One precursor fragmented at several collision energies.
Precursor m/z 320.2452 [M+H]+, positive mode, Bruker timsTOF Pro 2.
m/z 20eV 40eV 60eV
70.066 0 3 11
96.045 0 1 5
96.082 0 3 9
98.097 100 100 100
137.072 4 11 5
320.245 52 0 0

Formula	C17H29N5O
Smiles	C1C(N2CCN(Cc3cnc(OC)nc3C)CC2)CCCN1C
